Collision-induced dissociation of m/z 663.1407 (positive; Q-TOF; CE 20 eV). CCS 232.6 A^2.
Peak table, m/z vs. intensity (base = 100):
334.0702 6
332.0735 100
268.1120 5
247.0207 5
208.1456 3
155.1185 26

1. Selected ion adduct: [2M+H]+
2. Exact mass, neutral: 331.0660
3. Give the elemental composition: C12H17N3O4S2
4. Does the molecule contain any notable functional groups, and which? amide; sulfonamide; pyrrolidine; thiazole
5. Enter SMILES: Cc1[nH]c(=O)sc1S(=O)(=O)N1CCCC1C(=O)NC1CC1
6. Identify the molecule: N-cyclopropyl-1-[(4-methyl-2-oxo-2,3-dihydro-1,3-thiazol-5-yl)sulfonyl]pyrrolidine-2-carboxamide
